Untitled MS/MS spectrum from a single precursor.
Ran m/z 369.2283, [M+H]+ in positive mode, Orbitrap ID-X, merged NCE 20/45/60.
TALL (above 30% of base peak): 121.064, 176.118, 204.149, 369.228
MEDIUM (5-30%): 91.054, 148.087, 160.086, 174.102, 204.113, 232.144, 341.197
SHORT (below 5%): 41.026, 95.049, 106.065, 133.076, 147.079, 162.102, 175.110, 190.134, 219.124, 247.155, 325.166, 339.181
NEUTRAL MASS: 368.2212
PRECURSOR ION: C21H29N4O2+
FRAGMENTS: 341.197 C19H25N4O2+, 204.149 C12H18N3+, 176.118 C10H14N3+, 148.087 C8H10N3+, 121.064 C8H9O+
NEUTRAL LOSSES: C2H4 (ethylene) to 341.197
DIAGNOSTIC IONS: 91.054 = benzyl/tropylium
FORMULA: C21H28N4O2
RDBE: 10
GROUPS: amide, methoxy, aniline nitrogen, benzene ring, pyrimidine
SMILES: CCN(CC)c1ncc2c(n1)CCC(C(=O)NCc1cccc(OC)c1)C2
NAME: 2-(DIETHYLAMINO)-N-[(3-METHOXYPHENYL)METHYL]-5,6,7,8-TETRAHYDROQUINAZOLINE-6-CARBOXAMIDE
